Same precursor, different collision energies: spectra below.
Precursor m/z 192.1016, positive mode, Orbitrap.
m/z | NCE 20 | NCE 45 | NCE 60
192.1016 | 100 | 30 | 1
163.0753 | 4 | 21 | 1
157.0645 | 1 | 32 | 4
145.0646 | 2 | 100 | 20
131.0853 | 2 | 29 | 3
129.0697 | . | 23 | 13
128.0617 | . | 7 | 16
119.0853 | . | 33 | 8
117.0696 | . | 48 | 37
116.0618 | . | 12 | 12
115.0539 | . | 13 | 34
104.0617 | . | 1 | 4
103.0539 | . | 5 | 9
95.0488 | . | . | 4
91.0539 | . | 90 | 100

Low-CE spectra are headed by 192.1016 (C11H14NO2+); high-CE spectra are headed by 91.0539 (C7H7+).
What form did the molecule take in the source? [M+H]+
Major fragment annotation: 163.0753 C10H11O2+; 157.0645 C11H9O+; 145.0646 C10H9O+; 131.0853 C10H11+; 129.0697 C10H9+; 128.0617 C10H8+; 119.0853 C9H11+; 117.0696 C9H9+
From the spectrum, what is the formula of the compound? C11H13NO2
Q: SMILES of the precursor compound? O=C(O)c1ccc2c(c1)CCNCC2
